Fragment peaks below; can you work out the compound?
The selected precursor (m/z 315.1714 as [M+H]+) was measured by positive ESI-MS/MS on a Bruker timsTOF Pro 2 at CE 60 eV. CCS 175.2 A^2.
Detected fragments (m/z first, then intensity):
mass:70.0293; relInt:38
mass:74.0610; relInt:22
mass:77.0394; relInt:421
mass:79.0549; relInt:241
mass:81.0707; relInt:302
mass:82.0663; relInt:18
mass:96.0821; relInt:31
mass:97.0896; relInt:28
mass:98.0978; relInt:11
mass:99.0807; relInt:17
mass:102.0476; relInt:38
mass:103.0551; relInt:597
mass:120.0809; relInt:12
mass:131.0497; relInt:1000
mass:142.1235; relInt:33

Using [M+H]+, the arithmetic 315.1714 - 1.0073 gives 314.1641 Da for M.
Elemental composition C18H22N2O3 (+3.4 ppm, RDBE 9), picked from 36 formulas within 10 ppm.
Fragment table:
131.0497 C9H7O+, loss of C9H16N2O2
103.0551 C8H7+, loss of C10H16N2O3
102.0476 C8H6+, loss of C10H17N2O3
81.0707 C6H9+, loss of C12H14N2O3
79.0549 C6H7+, loss of C12H16N2O3
77.0394 C6H5+, loss of C12H18N2O3; phenyl
70.0293 C3H4NO+, loss of C15H19NO2
Substructures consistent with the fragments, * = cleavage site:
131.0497 *Cc1coc2ccccc12
81.0707 *CC1(*)CCCC1
79.0549 *CC1(*)CCCC1
Structure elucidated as O=C(NCc1coc2ccccc12)N1CCOC2(CCCC2)C1; its formula is C18H22N2O3.
